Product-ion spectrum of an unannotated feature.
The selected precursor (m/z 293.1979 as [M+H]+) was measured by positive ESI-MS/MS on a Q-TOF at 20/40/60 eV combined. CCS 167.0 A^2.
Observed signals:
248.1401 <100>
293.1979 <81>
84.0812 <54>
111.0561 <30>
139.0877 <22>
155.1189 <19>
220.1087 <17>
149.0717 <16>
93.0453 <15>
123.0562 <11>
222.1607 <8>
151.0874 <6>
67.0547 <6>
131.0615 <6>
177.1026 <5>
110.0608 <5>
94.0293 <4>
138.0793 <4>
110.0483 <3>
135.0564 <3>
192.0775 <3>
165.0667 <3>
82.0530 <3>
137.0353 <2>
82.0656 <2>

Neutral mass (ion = [M+H]+): 293.1979 - 1.0073 = 292.1906 Da.
Exam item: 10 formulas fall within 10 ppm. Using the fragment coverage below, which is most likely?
C8H24N10S 0.0 ppm, 60%
C12H25FN4O3 -1.5 ppm, 53%
C15H24N4O2 +2.4 ppm, 100%
C10H25ClN8 +5.3 ppm, 74%
C8H21FN10O +7.7 ppm, 82%
Consensus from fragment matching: C15H24N4O2 (+2.4 ppm error, RDBE 6).
Can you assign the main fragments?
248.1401 C13H18N3O2+, loss of dimethylamine or ethylamine (C2H7N)
220.1087 C11H14N3O2+, loss of C4H11N
155.1189 C8H15N2O+, loss of C7H10N2O
149.0717 C8H9N2O+, loss of C7H16N2O
139.0877 C7H11N2O+, loss of C8H14N2O
123.0562 C6H7N2O+, loss of C9H18N2O
111.0561 C5H7N2O+, loss of C10H18N2O
93.0453 C5H5N2+, loss of C10H20N2O2
84.0812 C5H10N+, loss of C10H15N3O2; tetrahydropyridinium (piperidine type)
Interpreted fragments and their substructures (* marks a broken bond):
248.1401 *C(=O)N1CCC(Nc2cccc(OCC)n2)CC1
220.1087 *Oc1cccc(NC2CCN(C(*)=O)CC2)n1
155.1189 *C1CCN(C(=O)NCC)CC1
149.0717 *C(*)Nc1cccc(OCC)n1
Structure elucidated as CCNC(=O)N1CCC(Nc2cccc(OCC)n2)CC1; its formula is C15H24N4O2.
